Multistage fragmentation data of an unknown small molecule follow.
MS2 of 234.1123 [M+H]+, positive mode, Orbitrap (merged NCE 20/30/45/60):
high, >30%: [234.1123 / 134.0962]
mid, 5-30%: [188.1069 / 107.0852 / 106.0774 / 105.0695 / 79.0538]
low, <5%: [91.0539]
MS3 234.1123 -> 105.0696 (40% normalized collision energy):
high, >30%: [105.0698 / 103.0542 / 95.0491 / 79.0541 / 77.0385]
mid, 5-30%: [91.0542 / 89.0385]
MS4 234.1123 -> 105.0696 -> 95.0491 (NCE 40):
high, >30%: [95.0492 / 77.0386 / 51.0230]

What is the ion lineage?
C13H16NO3+ -(C5H7NO3)-> C8H9+
Elemental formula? C13H15NO3. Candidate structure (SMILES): Cc1ccc(N2CC(C(=O)O)CC2=O)cc1C.
